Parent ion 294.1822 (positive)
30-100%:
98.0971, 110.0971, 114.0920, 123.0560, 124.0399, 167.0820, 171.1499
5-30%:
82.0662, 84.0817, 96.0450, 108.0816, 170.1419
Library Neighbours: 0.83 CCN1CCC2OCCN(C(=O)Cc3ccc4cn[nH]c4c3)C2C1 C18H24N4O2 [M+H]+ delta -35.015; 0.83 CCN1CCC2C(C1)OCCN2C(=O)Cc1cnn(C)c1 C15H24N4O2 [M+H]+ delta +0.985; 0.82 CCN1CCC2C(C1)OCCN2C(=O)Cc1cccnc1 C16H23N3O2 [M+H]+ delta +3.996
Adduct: [M+H]+
Neutral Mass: 293.1739
Candidate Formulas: C13H28NO4P (-2.3 ppm), C15H23N3O3 (+3.3 ppm), C9H24N7O2P (+6.9 ppm); 14 CHNOPSFCl formulas within 10 ppm
Formula: C15H23N3O3
Precursor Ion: C15H24N3O3+
Fragments: 171.1499 C9H19N2O+, 167.0820 C8H11N2O2+, 124.0399 C6H6NO2+, 123.0560 C6H7N2O+, 110.0971 C7H12N+
Groups: amide, tertiary amine, piperidine, morpholine
Smiles: CCN1CCC2OCCN(C(=O)Cc3cc(C)on3)C2C1
Instrument: Bruker timsTOF Pro 2
Collision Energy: 40 eV
Ccs: 167.2
